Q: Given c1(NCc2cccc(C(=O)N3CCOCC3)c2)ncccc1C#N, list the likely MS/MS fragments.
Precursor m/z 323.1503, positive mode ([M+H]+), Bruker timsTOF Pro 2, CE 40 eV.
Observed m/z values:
mz,intensity,formula
119.050,100,C8H7O+
236.083,91,C14H10N3O+
181.077,59,C12H9N2+
91.055,41,C7H7+
208.088,39,C13H10N3+
154.066,18,C11H8N+
207.080,12,
209.082,9,
132.056,9,C7H6N3+
193.072,8,
130.041,7,C7H4N3+
194.084,5,C13H10N2+
235.074,4,
218.072,4,C14H8N3+
103.030,4,C6H3N2+
219.056,3,C14H7N2O+
CCS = 174.9
